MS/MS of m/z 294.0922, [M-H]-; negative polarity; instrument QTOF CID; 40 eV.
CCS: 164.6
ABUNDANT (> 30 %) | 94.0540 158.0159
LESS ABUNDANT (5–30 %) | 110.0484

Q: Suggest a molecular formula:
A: C13H17N3O3S
Q: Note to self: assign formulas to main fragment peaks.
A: 94.0540 C5H6N2-
Q: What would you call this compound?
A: N-(4-methoxyphenyl)-N,3,5-trimethyl-1H-pyrazole-4-sulfonamide
Q: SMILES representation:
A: COc1ccc(N(C)S(=O)(=O)c2c(C)n[nH]c2C)cc1
